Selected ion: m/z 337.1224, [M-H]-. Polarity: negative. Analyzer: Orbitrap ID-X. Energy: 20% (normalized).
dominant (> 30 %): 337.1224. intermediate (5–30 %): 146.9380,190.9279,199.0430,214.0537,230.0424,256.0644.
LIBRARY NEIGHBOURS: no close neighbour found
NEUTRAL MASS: 338.1300
FORMULA: C16H22N2O4S
PRECURSOR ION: C16H21N2O4S-
FRAGMENTS: 256.0644 C11H14NO4S-; 214.0537 C9H12NO3S-; 199.0430 C9H11O3S-
GROUPS: alcohol; sulfonamide; benzene ring
SMILES: N(CC(O)c1cccn1C)S(=O)(=O)c1ccc(OCC)c(C)c1
